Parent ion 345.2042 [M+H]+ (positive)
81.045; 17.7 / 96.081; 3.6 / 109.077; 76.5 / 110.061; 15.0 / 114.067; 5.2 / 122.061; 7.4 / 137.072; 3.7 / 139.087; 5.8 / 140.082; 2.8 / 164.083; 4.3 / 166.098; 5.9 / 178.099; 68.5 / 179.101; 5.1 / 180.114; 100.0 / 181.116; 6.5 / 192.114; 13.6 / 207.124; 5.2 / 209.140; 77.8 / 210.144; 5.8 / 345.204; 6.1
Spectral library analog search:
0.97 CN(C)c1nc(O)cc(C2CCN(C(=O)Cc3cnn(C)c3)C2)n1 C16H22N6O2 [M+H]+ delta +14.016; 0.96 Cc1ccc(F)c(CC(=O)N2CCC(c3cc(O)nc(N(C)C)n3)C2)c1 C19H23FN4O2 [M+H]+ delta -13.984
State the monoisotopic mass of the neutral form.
344.1961
Formula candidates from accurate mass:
C19H27F3O2 (+1.8 ppm), C17H24N6O2 (+2.5 ppm), C21H28O4 (-5.3 ppm), C14H25F5N4 (-8.8 ppm); 38 CHNOPSFCl formulas within 10 ppm
Which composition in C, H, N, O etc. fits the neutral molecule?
C17H24N6O2
Which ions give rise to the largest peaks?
209.140 C10H17N4O+, 192.114 C10H14N3O+, 180.114 C9H14N3O+, 178.099 C9H12N3O+, 122.061 C7H8NO+, 110.061 C6H8NO+, 109.077 C6H9N2+, 81.045 C4H5N2+
2D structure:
CCn1cc(CC(=O)N2CCC(c3cc(O)nc(N(C)C)n3)C2)cn1
MS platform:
Bruker timsTOF Pro 2
Energy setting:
40 eV
Collision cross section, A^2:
175.6
